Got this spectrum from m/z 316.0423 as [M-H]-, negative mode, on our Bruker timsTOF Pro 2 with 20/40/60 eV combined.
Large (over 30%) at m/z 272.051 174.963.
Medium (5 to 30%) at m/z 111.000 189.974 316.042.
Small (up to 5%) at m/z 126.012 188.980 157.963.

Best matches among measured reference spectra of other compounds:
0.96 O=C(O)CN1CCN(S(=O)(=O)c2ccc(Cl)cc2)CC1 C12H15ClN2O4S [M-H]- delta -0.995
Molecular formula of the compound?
C13H16ClNO4S
Looking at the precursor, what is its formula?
C13H15ClNO4S-
Determine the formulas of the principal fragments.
272.051 C12H15ClNO2S-; 174.963 C6H4ClO2S-; 111.000 C6H4Cl-
Neutral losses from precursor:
CO2 (carbon dioxide) to 272.051
How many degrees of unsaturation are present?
6
Report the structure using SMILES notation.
CCC1C(C(=O)O)CCN1S(=O)(=O)c1cccc(Cl)c1
